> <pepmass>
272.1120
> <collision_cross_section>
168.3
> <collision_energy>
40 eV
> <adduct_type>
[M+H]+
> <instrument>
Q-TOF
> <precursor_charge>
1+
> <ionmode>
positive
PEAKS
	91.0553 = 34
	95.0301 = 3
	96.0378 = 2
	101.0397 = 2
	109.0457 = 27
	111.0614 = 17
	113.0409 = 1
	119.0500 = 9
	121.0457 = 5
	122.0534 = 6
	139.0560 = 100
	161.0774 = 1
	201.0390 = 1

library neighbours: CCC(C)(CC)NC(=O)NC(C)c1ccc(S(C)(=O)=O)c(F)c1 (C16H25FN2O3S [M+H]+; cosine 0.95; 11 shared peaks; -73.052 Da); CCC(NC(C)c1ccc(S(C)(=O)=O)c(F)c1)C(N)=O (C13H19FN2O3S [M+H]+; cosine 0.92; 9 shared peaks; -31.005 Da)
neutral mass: 271.1042
formula: C13H18FNO2S
fragments: 122.0534 C8H7F+; 121.0457 C8H6F+; 109.0457 C7H6F+
diagnostic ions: 109.0457 = fluorobenzyl
smiles: C=C(C)CNC(C)c1ccc(S(C)(=O)=O)c(F)c1
